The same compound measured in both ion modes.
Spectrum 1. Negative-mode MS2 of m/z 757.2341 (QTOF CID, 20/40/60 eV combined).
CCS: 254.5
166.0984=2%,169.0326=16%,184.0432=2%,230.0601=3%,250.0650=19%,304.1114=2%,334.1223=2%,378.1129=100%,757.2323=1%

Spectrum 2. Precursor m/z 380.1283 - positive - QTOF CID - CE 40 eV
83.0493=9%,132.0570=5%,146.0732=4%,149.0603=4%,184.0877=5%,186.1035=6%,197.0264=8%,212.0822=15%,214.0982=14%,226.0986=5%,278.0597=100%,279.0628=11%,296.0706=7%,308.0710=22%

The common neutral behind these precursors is 379.1207 from 757.2341 as [2M-H]-; 379.1210 from 380.1283 as [M+H]+.
Question: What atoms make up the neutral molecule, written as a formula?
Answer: C17H21N3O5S
Question: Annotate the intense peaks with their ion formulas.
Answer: from the [2M-H]- precursor, 378.1129 C17H20N3O5S-; 230.0601 C8H12N3O3S-
Question: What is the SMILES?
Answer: CCc1ccc(S(=O)(=O)Nc2ccn(C3CCOCC3)n2)cc1C(=O)O
